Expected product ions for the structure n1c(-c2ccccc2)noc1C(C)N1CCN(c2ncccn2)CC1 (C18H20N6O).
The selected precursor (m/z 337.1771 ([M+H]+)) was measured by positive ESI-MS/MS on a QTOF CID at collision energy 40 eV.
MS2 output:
High: 191.1296	148.0875	122.0718 | Mid: 162.0906 | Low: 133.0638	96.0812
CCS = 185.0
